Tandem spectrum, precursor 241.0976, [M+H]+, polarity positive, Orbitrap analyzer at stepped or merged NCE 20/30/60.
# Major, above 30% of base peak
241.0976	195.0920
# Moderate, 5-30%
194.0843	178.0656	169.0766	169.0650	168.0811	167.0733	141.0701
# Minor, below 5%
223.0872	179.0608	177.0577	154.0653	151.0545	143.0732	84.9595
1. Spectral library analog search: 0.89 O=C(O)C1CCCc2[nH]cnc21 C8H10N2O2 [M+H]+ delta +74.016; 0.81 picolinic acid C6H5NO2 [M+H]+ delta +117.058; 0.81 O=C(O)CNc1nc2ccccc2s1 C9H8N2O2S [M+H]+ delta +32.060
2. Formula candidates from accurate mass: C6H14ClFN6O (+0.7 ppm), C14H12N2O2 (+1.9 ppm), C8H18Cl2N4 (-2.2 ppm), C11H13FN2O3 (-2.9 ppm), C6H16N4O4S (+4.6 ppm); 8 CHNOPSFCl formulas within 5 ppm
3. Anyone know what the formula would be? C14H12N2O2
4. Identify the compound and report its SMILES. C(=Cc1cccc(C(=O)O)n1)c1ccc(N)cc1
